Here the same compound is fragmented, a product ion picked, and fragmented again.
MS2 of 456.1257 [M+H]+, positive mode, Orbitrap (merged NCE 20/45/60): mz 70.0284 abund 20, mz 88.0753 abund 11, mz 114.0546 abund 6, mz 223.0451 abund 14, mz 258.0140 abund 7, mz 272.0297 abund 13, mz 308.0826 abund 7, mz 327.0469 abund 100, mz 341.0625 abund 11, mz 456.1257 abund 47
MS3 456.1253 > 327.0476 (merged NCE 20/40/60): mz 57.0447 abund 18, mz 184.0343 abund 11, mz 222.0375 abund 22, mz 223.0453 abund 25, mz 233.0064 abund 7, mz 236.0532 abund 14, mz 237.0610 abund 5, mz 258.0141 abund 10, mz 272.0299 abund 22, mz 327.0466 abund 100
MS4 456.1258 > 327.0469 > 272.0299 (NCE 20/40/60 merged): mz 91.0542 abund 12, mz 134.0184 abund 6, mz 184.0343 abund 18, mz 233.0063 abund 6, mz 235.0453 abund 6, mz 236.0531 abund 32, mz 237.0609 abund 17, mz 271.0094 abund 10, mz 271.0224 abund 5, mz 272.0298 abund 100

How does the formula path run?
C22H23ClN5O2S+ -(C6H11NO2)-> C16H12ClN4S+ -(CHN3)-> C15H11ClNS+
Formula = C22H22ClN5O2S
Class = Organoheterocyclic compounds > Thienodiazepines
Smiles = c12cc(CCC(=O)N3CCOCC3)sc1-n1c(C)nnc1CN=C2c1ccccc1Cl
Name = Apafant
